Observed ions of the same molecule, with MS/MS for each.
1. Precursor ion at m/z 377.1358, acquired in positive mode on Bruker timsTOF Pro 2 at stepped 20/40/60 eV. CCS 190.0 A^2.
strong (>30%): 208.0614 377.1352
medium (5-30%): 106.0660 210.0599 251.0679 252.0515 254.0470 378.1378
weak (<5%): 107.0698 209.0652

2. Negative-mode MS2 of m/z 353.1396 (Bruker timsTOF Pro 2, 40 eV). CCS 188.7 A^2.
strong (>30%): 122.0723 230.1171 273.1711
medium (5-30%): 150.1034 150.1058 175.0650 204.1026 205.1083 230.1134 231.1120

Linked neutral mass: 354.1466 from 377.1358 as [M+Na]+, 354.1469 from 353.1396 as [M-H]-
1. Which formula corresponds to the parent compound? C16H23ClN4O3
2. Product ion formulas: from the [M+Na]+ precursor, 252.0515 C9H12ClN3NaO2+, 208.0614 C8H12ClN3Na+, 106.0660 C7H8N+
3. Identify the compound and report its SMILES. CCN(CC)c1ncc(Cl)c(C(=O)NC2(C(=O)O)CCCCC2)n1
4. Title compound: 1-[5-chloro-2-(diethylamino)pyrimidine-4-amido]cyclohexane-1-carboxylic acid
